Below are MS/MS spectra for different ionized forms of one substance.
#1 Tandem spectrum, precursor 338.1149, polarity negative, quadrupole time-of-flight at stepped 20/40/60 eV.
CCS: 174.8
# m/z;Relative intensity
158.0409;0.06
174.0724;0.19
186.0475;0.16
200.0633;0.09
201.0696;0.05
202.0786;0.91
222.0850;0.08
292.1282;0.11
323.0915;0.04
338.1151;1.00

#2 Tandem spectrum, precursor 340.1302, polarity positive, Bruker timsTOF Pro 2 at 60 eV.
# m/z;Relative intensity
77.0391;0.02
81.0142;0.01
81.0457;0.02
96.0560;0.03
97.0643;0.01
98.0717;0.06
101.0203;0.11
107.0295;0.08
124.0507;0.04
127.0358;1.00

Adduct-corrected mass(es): 339.1222 from 338.1149 as [M-H]-; 339.1229 from 340.1302 as [M+H]+.
formula: C16H19F2N3OS
fragments: from the [M-H]- precursor, 292.1282 C15H16F2N3O-; 202.0786 C11H9FN3-; 200.0633 C11H7FN3-; 186.0475 C10H5FN3-; 174.0724 C11H9FN-
smiles: CCC(SC)C(=O)Nc1c(C)cnn1Cc1cc(F)ccc1F
